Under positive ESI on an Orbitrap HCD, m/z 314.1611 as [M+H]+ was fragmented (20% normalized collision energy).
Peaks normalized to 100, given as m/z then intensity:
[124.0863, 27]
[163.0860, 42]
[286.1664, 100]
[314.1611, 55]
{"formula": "C16H19N5O2", "precursor_ion": "C16H20N5O2+", "smiles": "COc1cc(N2CCN(c3nc(C)cc(C)n3)CC2=O)ccn1", "name": "4-(4,6-Dimethylpyrimidin-2-yl)-1-(2-methoxypyridin-4-yl)piperazin-2-one"}
